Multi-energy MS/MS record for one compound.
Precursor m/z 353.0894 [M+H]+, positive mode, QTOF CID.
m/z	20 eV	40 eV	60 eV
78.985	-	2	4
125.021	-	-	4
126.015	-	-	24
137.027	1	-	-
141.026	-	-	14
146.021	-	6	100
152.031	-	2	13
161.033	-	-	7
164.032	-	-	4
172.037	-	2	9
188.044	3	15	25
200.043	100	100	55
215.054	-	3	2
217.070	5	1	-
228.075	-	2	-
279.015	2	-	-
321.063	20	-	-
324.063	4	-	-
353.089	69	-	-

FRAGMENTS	321.063 C11H12F3N4O2S+, 200.043 C8H5F3N3+, 188.044 C7H5F3N3+
FORMULA	C12H15F3N4O3S
SMILES	n12cc(C(F)(F)F)ccc1nnc2CNS(=O)(=O)CC(C)OC
